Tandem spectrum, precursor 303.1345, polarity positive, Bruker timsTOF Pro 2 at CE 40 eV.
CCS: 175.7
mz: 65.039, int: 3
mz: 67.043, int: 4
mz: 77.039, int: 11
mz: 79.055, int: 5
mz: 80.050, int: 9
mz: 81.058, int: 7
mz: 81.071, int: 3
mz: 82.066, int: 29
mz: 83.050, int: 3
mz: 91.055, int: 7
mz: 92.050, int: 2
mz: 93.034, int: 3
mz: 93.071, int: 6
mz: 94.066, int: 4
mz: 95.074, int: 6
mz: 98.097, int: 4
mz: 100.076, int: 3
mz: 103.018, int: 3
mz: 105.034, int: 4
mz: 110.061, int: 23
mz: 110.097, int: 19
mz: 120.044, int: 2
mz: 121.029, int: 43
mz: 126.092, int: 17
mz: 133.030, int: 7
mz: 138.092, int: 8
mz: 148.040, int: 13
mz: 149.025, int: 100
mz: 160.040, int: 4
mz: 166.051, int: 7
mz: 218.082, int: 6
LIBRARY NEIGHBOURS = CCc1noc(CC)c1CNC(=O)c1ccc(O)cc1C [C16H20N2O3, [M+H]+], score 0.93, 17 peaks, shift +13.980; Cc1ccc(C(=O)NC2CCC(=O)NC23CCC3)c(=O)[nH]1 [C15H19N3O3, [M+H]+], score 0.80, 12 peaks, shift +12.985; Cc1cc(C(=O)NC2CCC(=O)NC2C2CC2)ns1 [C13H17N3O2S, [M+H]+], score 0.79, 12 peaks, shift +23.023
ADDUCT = [M+H]+
FORMULA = C16H18N2O4
FRAGMENTS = 149.025 C8H5O3+; 121.029 C7H5O2+; 82.066 C5H8N+
DIAGNOSTIC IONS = 77.039 = phenyl
GROUPS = carboxylic acid; amide; benzene ring
SMILES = CCc1noc(CC)c1CNC(=O)c1cccc(C(=O)O)c1
NAME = 3-{[(3,5-diethyl-1,2-oxazol-4-yl)methyl]carbamoyl}benzoic acid
